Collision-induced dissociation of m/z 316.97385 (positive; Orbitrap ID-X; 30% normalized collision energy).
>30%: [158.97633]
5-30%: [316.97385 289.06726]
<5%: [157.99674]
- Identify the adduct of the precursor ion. [M+H]+
- Which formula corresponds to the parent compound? C12H10Cl2N2S2
